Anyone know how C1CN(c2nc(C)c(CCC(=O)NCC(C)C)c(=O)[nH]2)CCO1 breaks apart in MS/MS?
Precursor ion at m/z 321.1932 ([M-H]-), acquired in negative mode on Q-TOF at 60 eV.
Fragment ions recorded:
#peak_mz|norm. int.
67.0302|0.157
114.0920|0.142
135.0560|0.186
137.0359|0.104
148.0519|0.125
150.0676|0.262
162.0672|1.000
163.0748|0.458
164.0832|0.165
174.0678|0.105
176.0828|0.730
177.0902|0.261
188.0830|0.401
189.0907|0.476
190.0985|0.163
202.0616|0.096
202.0989|0.169
203.0699|0.136
204.0776|0.149
215.0706|0.125
Ion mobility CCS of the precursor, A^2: 184.3
